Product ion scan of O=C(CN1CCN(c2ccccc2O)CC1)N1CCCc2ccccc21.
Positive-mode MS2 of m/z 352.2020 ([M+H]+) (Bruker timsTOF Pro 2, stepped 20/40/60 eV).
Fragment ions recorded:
strong (>30%): 191.119 352.203
medium (5-30%): 70.065 120.045 148.076 176.095
weak (<5%): 82.065 106.065
